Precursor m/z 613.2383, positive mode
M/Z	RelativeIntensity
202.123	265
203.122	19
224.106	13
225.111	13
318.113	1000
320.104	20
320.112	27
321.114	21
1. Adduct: [2M+Na]+
2. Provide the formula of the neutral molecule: C15H21NO3S
3. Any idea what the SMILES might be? CCS(=O)(=O)CCNC(=O)c1ccc(C)c2c1CCC2
4. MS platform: Bruker timsTOF Pro 2
5. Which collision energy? 60 eV
6. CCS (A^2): 238.6
